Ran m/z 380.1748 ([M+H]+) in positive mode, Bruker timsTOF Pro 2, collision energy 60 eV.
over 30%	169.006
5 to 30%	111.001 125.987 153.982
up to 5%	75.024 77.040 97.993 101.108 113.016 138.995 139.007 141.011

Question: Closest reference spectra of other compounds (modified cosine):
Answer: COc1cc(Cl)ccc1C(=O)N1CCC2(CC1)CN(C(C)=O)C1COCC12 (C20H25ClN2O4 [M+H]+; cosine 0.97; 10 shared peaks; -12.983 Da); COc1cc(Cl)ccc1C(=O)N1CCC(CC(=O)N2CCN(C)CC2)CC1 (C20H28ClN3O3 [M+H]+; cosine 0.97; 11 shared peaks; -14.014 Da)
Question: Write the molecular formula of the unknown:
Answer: C19H26ClN3O3
Question: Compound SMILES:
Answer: N1(C)CCN(C(=O)C2CCN(C(=O)c3ccc(Cl)cc3OC)CC2)CC1
